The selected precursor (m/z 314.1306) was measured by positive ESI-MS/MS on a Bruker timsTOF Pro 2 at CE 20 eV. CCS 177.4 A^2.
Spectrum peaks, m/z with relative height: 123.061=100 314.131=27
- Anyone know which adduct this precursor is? [M+H]+
- Which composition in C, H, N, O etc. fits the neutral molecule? C17H16FN3O2
- Interpreted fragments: 123.061 C8H8F+
- Compound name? N-[(4-fluoro-3-methylphenyl)methyl]-5-(4-methoxyphenyl)-1,3,4-oxadiazol-2-amine
- Proposed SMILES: COc1ccc(-c2nnc(NCc3ccc(F)c(C)c3)o2)cc1
